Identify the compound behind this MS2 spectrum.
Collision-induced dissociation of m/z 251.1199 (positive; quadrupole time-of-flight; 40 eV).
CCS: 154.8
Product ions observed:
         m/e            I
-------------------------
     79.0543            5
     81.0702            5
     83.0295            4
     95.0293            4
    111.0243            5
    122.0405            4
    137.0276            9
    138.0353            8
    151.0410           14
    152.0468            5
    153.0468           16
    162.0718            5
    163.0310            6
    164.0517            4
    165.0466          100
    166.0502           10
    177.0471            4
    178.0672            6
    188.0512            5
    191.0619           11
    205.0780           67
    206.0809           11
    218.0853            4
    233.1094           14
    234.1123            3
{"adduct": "[M+H]+", "neutral_mass": "250.1118", "precursor_ion": "C13H16FN2O2+", "formula": "C13H15FN2O2", "groups": "alcohol, aniline nitrogen, benzene ring, piperidine, aryl fluoride", "name": "1-(6-fluoro-1,3-benzoxazol-2-yl)-3-methylpiperidin-4-ol", "smiles": "CC1CN(c2nc3ccc(F)cc3o2)CCC1O"}
